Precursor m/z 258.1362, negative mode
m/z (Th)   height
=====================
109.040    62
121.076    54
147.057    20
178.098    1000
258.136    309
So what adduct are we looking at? [M-H]-. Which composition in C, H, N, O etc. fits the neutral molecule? C13H17N5O. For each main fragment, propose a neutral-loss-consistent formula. 178.098 C9H12N3O-; 121.076 C7H9N2-; 109.040 C5H5N2O-. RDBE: 8. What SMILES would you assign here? CN(Cc1ncc[nH]1)C(=O)C1CCCc2nccn21. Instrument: Bruker timsTOF Pro 2. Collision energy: stepped 20/40/60 eV. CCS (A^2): 170.5.
